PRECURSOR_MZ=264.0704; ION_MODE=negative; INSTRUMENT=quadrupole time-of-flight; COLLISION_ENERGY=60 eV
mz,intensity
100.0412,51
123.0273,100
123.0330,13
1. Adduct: [M-H]-
2. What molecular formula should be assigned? C13H15NO3S
3. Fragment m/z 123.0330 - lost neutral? C7H9OS
4. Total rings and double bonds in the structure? 7
5. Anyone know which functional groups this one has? carboxylic acid, amide, thioether, benzene ring
6. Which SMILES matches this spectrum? Cc1ccccc1SCC(=O)NC1(C(=O)O)CC1
